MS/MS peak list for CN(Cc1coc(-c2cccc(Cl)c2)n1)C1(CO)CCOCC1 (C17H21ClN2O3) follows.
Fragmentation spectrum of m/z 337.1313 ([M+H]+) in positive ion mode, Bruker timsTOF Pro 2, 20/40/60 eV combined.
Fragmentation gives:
97.065:66 (C6H9O+)
101.039:109
102.047:187
137.016:999
164.027:281 (C9H7ClN+)
192.022:448 (C10H7ClNO+)
223.064:808 (C11H12ClN2O+)
337.132:170 (C17H22ClN2O3+)
Ion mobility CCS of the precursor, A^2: 181.5
